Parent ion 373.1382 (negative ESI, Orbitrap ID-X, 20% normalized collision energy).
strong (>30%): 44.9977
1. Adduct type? [M+HCOO]-
2. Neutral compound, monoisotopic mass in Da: 328.1399
3. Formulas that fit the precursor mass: C16H19F3N2O2 (+0.4 ppm), C21H22ClF (+1.8 ppm), C11H17FN8O3 (-2.3 ppm), C12H21N6O3P (-3.9 ppm); 26 CHNOPSFCl formulas within 5 ppm
4. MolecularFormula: C16H19F3N2O2
5. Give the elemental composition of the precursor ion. C17H20F3N2O4-
6. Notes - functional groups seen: amide; alcohol; pyridine; pyrrolidine; trifluoromethyl
7. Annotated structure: Cc1nc(C(F)(F)F)ccc1C(=O)N1CCC(O)C12CCCC2
